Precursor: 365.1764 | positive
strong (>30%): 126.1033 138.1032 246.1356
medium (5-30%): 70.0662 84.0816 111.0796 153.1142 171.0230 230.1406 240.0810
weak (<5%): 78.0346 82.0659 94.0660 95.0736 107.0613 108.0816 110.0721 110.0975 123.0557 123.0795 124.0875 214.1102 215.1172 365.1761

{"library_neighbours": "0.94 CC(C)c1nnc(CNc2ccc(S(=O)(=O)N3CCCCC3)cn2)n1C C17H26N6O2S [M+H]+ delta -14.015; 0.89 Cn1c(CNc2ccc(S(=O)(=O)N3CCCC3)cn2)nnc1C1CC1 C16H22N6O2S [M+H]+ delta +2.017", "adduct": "[M+H]+", "candidate_formulas": "C20H25FO5 (+1.4 ppm), C16H24N6O2S (+2.7 ppm), C18H33ClOS2 (+8.2 ppm), C12H26F2N2O8 (+9.3 ppm); 68 CHNOPSFCl formulas within 10 ppm", "formula": "C16H24N6O2S", "precursor_ion": "C16H25N6O2S+", "fragments": "240.0810 C10H14N3O2S+, 230.1406 C12H16N5+, 153.1142 C7H13N4+, 138.1032 C7H12N3+, 126.1033 C6H12N3+", "diagnostic_ions": "70.0662 = pyrrolinium (proline/pyrrolidine immonium)", "rdbe": "8", "smiles": "CC(C)c1nnc(CNc2ccc(S(=O)(=O)N3CCCC3)cn2)n1C", "instrument": "Bruker timsTOF Pro 2", "collision_energy": "40 eV", "ccs": "195.1"}
